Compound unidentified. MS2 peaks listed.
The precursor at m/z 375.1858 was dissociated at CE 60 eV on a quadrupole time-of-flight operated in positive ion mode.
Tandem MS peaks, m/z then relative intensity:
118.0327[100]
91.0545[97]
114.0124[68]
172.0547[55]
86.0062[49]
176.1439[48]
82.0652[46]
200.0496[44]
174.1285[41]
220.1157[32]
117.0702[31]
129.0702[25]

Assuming [M+H]+, subtracting the adduct gives 375.1858 - 1.0073 = 374.1785 Da for the neutral.
78 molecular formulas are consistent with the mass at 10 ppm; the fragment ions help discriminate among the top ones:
C16H27FN4O3S -0.7 ppm, 93%
C17H31N2O3PS -2.1 ppm, 82%
C19H26N4O2S +2.3 ppm, 93%
C18H31ClN2O2S -2.5 ppm, 78%
Tie-break: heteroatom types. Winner C19H26N4O2S (+2.3 ppm, RDBE 9); runner-up C16H27FN4O3S needs more element kinds.
Sub-formulas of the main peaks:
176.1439 C12H18N+, loss of C7H9N3O2S
172.0547 C6H10N3OS+, loss of C13H17NO
118.0327 C4H8NOS+, loss of C15H19N3O
114.0124 C3H4N3S+, loss of C16H23NO2
91.0545 C7H7+, loss of C12H20N4O2S; benzyl/tropylium
86.0062 C3H4NS+, loss of C16H23N3O2
82.0652 C5H8N+, loss of C14H19N3O2S
Answer: C19H26N4O2S, C1(Cc2ccccc2)CCN(C(=O)CSc2nncn2CCOC)CC1
